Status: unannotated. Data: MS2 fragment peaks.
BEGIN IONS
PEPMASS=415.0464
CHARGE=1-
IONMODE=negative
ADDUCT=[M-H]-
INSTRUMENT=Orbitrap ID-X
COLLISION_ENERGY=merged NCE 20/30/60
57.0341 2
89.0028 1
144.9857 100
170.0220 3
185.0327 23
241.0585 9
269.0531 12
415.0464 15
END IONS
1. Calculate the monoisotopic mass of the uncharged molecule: 416.0551
2. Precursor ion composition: C18H12ClF4N2O3-
3. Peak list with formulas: 185.0327 C8H4F3N2-; 144.9857 C6H3ClFO-
4. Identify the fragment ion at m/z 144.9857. C6H3ClFO-
5. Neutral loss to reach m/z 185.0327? C10H8ClFO3
6. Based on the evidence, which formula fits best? C18H13ClF4N2O3
7. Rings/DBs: 11
8. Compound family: Benzenoids > Benzene and substituted derivatives > Trifluoromethylbenzenes
9. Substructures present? amide; alcohol; nitrile; benzene ring; trifluoromethyl; aryl fluoride; aryl chloride
10. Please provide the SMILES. CC(O)(COc1ccc(Cl)c(F)c1)C(=O)Nc1ccc(C#N)c(C(F)(F)F)c1
11. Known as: S-23
